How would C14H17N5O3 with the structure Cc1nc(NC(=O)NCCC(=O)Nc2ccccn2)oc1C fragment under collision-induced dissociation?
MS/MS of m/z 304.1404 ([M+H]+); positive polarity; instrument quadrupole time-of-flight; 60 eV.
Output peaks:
95.061;100 = C5H7N2+, 78.034;65 = C5H4N+, 69.992;46, 139.051;32 = C6H7N2O2+
96.044;28 = C5H6NO+, 131.060;14 = C8H7N2+, 113.071;13 = C5H9N2O+, 107.061;11 = C6H7N2+
121.040;6 = C6H5N2O+, 70.066;6 = C4H8N+, 149.071;3 = C8H9N2O+, 68.050;3 = C4H6N+
Collision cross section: 173.6
